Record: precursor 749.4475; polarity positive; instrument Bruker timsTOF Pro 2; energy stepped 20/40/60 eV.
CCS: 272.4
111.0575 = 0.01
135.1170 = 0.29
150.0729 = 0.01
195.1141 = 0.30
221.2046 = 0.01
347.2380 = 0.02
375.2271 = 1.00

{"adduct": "[2M+H]+", "formula": "C21H30N2O4", "precursor_ion": "C42H61N4O8+", "fragments": "375.2271 C21H31N2O4+; 195.1141 C10H15N2O2+; 135.1170 C10H15+", "groups": "carboxylic acid, amide, piperazine", "smiles": "O=C(N1CCN(C(=O)C2(C(=O)O)CCC2)CC1)C12CC3CC(CC(C3)C1)C2"}
